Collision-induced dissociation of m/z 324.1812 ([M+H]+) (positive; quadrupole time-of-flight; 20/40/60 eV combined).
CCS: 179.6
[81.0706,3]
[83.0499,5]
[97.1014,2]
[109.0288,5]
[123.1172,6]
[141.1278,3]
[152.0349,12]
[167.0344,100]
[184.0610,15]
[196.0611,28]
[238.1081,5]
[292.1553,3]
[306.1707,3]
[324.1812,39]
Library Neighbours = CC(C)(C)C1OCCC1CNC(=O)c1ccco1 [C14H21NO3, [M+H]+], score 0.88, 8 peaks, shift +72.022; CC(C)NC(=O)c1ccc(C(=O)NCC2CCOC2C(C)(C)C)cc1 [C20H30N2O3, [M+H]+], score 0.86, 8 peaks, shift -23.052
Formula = C17H25NO5
Smiles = COC(=O)c1oc(C(=O)NCC(C)(C)C2CCOCC2)cc1C
